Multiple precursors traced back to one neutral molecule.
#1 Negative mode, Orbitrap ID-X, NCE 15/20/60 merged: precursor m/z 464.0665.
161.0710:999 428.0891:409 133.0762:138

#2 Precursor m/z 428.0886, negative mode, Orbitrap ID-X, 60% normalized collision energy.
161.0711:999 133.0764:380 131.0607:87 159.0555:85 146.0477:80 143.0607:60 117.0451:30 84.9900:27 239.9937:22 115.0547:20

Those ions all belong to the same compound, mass 429.0971 from 464.0665 as [M+Cl]-, 429.0959 from 428.0886 as [M-H]-.
Formula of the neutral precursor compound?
C18H18F3N3O4S
Major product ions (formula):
from the [M-H]- precursor, 161.0711 C9H9N2O-; 159.0555 C9H7N2O-; 146.0477 C8H6N2O-; 133.0764 C8H9N2-; 131.0607 C8H7N2-
Report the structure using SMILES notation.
Cc1nn(CCNS(=O)(=O)c2ccc(OC(F)(F)F)cc2)c(C)c1-c1ccco1
